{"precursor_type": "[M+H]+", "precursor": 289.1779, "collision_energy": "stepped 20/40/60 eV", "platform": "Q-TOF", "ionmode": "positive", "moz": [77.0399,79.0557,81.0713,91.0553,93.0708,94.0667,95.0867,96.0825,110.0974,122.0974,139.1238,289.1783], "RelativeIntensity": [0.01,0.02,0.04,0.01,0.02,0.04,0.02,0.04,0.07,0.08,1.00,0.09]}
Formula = C14H20N6O
Smiles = C(c1nnc2c(=O)n(C)ccn12)N1CC(N)C2(CCC2)C1
